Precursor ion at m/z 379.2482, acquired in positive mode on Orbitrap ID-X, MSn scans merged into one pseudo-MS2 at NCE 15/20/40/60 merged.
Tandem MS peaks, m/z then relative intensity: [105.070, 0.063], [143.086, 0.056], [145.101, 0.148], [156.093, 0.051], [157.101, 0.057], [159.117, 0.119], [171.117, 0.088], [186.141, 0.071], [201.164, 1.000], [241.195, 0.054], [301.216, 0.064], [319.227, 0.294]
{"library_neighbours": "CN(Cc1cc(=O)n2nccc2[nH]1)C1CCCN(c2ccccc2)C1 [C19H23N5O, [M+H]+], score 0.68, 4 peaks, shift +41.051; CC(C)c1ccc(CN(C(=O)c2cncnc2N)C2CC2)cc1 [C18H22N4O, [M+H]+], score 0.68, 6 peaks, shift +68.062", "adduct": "[M+H]+", "candidate_formulas": "C18H30F4N4 (+0.7 ppm), C22H34O5 (+0.8 ppm), C19H35FO6 (-2.2 ppm), C15H31FN6O4 (+4.9 ppm); 17 CHNOPSFCl formulas within 5 ppm", "formula": "C22H34O5", "rdbe": "6", "class": "Prenol lipids / Diterpenoids", "np_class": "Terpenoids > Diterpenoids", "smiles": "CC(=O)OCC1=CCC2C(C)(C)CCCC2(C)C12CCC(C)(CC(=O)O)O2", "name": "17-Acetoxygrindelic acid", "main_genus": "Grindelia"}
